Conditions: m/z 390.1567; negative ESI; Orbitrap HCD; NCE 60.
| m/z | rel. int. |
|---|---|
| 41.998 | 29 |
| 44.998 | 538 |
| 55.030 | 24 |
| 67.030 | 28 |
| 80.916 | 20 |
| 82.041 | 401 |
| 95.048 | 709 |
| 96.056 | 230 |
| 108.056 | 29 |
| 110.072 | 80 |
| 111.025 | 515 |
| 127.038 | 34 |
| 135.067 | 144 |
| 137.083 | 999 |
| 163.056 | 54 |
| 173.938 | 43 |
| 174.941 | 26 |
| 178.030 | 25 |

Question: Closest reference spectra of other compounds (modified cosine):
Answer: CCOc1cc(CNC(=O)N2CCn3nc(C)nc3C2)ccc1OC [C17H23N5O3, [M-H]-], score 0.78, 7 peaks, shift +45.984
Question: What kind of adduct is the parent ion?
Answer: [M+HCOO]-
Question: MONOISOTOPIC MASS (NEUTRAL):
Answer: 345.1601
Question: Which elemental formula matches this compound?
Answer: C17H20FN5O2
Question: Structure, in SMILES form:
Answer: Cc1nc2n(n1)CCN(C(=O)NC1CCCOc3cc(F)ccc31)C2
